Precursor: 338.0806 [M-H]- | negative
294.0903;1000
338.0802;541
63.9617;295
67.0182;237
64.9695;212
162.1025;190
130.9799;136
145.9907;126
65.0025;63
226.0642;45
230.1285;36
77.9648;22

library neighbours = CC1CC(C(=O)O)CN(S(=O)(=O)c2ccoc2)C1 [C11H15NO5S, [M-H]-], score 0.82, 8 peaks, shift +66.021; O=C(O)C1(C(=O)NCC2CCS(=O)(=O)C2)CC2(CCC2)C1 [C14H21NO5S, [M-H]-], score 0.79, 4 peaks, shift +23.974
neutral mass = 339.0889
candidate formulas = C11H15F2N3O7 (+0.2 ppm), C14H20ClF2NO2S (+2.2 ppm), C14H17N3O5S (-3.0 ppm), C11H19Cl2N5O3 (+4.1 ppm); 46 CHNOPSFCl formulas within 5 ppm
formula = C14H17N3O5S
fragments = 294.0903 C13H16N3O3S-, 162.1025 C9H12N3-, 67.0182 C4H3O-, 64.9695 HO2S-, 63.9617 O2S-
smiles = Cn1cc(C(=O)O)c(C2CCCN(S(=O)(=O)c3ccoc3)C2)n1
instrument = Orbitrap ID-X
collision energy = merged NCE 20/30/60
